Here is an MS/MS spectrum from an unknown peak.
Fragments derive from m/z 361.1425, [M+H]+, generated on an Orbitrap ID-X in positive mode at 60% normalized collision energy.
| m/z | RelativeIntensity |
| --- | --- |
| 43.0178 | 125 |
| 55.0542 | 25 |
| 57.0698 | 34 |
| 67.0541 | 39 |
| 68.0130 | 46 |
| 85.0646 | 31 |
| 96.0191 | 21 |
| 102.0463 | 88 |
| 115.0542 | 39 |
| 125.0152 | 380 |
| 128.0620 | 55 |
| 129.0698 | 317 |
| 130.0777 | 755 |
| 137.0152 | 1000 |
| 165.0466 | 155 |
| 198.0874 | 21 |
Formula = C18H21ClN4O2
Smiles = CC1(Cn2cc(C(=O)NC3(c4ccc(Cl)cc4)CCC3)nn2)COC1
